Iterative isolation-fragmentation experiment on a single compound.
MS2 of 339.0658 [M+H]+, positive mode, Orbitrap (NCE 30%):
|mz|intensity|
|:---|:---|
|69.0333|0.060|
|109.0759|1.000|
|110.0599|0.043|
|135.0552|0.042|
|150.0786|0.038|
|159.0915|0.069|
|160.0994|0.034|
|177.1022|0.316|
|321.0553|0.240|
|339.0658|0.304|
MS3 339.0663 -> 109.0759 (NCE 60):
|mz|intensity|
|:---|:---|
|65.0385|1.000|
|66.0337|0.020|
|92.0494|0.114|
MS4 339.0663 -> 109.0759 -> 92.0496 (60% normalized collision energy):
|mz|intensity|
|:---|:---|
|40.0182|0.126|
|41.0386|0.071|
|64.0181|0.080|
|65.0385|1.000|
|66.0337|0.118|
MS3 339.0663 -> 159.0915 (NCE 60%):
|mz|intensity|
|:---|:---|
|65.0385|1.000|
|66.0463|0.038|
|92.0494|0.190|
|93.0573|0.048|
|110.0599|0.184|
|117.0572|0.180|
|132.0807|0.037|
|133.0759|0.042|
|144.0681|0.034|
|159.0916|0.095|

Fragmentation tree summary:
C16H17Cl2N2O2+ -(C10H8Cl2O2)-> C6H9N2+ -(H3N)-> C6H6N+
C16H17Cl2N2O2+ -(C6H6Cl2O2)-> C10H11N2+
Formula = C16H16Cl2N2O2
Smiles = O=C(CCCOc1ccc(Cl)cc1Cl)Nc1ccc(C)cn1
